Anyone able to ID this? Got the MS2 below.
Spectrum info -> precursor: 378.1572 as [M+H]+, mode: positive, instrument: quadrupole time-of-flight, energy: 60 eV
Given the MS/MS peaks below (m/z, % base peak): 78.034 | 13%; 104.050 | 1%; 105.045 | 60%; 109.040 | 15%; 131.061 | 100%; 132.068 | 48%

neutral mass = 377.1488
precursor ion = C20H20N5O3+
fragments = 132.068 C8H8N2+; 131.061 C8H7N2+; 109.040 C5H5N2O+
formula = C20H19N5O3
rdbe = 14
groups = amide, methoxy, benzene ring, pyridine, imidazole, pyrazole
smiles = COc1ccc(NC(=O)c2cnn(C)c2)cc1OCc1cn2ccccc2n1
name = N-[3-({imidazo[1,2-a]pyridin-2-yl}methoxy)-4-methoxyphenyl]-1-methyl-1H-pyrazole-4-carboxamide
